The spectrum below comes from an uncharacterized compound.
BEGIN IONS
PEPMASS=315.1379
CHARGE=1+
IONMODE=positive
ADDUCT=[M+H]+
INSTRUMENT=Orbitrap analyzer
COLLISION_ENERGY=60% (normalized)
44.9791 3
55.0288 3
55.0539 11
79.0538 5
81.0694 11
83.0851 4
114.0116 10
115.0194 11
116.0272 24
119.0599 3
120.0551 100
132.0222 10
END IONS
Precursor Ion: C15H19N6S+
Fragments: 120.0551 C6H6N3+; 116.0272 C3H6N3S+; 81.0694 C6H9+
Formula: C15H18N6S
Smiles: S=c1[nH]nc(Cn2nnc3ccccc32)n1C1CCCCC1
